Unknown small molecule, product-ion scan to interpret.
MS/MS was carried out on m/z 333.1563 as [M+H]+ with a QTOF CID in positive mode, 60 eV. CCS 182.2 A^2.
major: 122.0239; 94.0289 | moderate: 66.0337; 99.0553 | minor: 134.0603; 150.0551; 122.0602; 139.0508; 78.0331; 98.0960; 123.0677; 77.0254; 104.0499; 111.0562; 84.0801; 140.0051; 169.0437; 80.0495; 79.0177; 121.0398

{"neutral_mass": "332.1485", "formula": "C16H20N4O4", "rdbe": "9", "groups": "amide, pyridine, pyrazole", "name": "6-ethoxy-N-[(3S,4S)-4-[(1-methyl-1H-pyrazol-4-yl)oxy]oxolan-3-yl]pyridine-3-carboxamide", "smiles": "CCOc1ccc(C(=O)NC2COCC2Oc2cnn(C)c2)cn1"}
